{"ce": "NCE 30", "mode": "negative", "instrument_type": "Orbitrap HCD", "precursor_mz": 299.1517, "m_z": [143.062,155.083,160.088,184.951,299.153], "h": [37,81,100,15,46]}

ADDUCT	[M-H]-
FORMULA	C16H20N4O2
FRAGMENTS	160.088 C9H10N3-; 155.083 C7H11N2O2-; 143.062 C9H7N2-
SMILES	CC(NC(=O)C1CCN(C)C(=O)C1)c1nc2ccccc2[nH]1
NAME	N-[(1S)-1-(1H-1,3-benzodiazol-2-yl)ethyl]-1-methyl-2-oxopiperidine-4-carboxamide
